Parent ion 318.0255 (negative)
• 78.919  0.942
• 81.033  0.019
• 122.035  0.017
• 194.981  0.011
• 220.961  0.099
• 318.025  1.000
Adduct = [M-H]-
Formula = C14H14BrN3O
Fragments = 220.961 C10H6BrO-, 78.919 Br-
Diagnostic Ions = 78.919 = bromide
Rdbe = 9
Smiles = Cn1cc(NC(=O)C2CC2c2ccc(Br)cc2)cn1
Instrument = Bruker timsTOF Pro 2
Collision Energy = 20/40/60 eV combined
Ccs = 174.8
